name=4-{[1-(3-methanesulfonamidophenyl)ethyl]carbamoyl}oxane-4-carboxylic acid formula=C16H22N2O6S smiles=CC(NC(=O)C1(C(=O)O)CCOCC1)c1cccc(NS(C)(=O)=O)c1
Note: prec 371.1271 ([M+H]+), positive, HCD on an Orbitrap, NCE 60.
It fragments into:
91.0539 (516, C7H7+), 92.0618 (95), 98.0597 (306, C5H8NO+), 99.0438 (99, C5H7O2+), 118.0649 (999, C8H8N+), 119.0727 (845, C8H9N+), 120.0805 (401, C8H10N+), 198.0584 (149, C9H12NO2S+)
